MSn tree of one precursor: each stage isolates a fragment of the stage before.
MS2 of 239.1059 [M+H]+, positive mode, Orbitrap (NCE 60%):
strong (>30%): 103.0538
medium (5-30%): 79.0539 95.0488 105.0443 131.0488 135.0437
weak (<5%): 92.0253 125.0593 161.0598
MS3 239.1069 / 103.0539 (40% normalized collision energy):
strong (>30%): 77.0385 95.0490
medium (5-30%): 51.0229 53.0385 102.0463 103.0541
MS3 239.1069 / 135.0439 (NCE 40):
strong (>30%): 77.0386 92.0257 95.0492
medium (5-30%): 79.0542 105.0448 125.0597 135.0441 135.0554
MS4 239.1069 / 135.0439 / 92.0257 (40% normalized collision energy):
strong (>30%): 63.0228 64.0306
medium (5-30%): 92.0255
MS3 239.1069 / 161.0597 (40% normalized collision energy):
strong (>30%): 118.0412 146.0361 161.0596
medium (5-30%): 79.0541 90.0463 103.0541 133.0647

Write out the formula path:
C16H15O2+, minus C8H8O2 gives C8H7+
C16H15O2+, minus C8H8 gives C8H7O2+, minus C2H3O gives C6H4O+
C16H15O2+, minus C6H6 gives C10H9O2+
Formula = C16H14O2
Smiles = COc1ccc(C(=O)C=Cc2ccccc2)cc1
Name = 4'-Methoxychalcone
